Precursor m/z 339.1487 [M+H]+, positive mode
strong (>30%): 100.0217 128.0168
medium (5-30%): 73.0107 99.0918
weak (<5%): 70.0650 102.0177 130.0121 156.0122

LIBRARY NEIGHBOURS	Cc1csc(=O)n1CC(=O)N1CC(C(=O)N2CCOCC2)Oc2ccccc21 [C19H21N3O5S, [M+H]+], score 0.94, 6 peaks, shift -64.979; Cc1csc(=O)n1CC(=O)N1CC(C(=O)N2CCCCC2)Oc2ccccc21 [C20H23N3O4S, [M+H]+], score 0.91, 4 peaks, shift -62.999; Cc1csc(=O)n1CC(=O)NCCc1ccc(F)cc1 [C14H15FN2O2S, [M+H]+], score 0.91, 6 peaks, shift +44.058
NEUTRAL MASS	338.1413
CANDIDATE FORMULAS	C15H22N4O3S (+0.5 ppm), C15H27FO3S2 (+8.5 ppm), C12H23ClF4N2O2 (+8.9 ppm), C9H22ClF3N6O2 (-9.1 ppm); 52 CHNOPSFCl formulas within 10 ppm
FORMULA	C15H22N4O3S
SMILES	Cc1csc(=O)n1CC(=O)N1CCN(CC(=O)NC2CC2)CC1
INSTRUMENT	Bruker timsTOF Pro 2
COLLISION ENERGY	60 eV
CCS	178.5
